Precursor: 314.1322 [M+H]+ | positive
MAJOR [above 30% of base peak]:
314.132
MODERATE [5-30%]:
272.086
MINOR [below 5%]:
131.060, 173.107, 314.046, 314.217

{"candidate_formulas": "C11H18F3N3O4 (-0.1 ppm), C17H19N3OS (+0.1 ppm), C9H21ClFN7S (-0.8 ppm), C16H21ClFNO2 (+1.4 ppm), C13H22ClF2NO3 (-2.2 ppm); 13 CHNOPSFCl formulas within 5 ppm", "formula": "C17H19N3OS", "fragments": "272.086 C14H14N3OS+, 131.060 C8H7N2+", "neutral_losses": "C3H6 (propene) to 272.086", "smiles": "Cc1ccc(C(=O)NCc2ccc3c(c2)ncn3C(C)C)s1", "name": "5-METHYL-N-{[1-(PROPAN-2-YL)-1H-1,3-BENZODIAZOL-5-YL]METHYL}THIOPHENE-2-CARBOXAMIDE", "instrument": "Orbitrap ID-X", "collision_energy": "NCE 20%"}
